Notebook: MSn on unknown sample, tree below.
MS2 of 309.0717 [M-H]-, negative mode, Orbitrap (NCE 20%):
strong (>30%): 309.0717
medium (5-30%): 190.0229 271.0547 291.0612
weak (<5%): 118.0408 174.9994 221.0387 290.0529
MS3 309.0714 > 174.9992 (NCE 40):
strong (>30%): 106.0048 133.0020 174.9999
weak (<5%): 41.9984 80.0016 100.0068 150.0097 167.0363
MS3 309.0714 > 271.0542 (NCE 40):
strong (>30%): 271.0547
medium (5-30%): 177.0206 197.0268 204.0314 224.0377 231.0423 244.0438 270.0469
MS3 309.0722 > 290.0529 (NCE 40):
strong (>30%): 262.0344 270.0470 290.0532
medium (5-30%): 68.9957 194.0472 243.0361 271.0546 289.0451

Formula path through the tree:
C12H8F3N6O- -(FH3O)-> C12H5F2N6-
C12H8F3N6O- -(H3O)-> C12H5F3N6-
Formula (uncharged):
C12H9F3N6O
What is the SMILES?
Cn1cc(NC(=O)c2ccc3nncn3c2)c(C(F)(F)F)n1
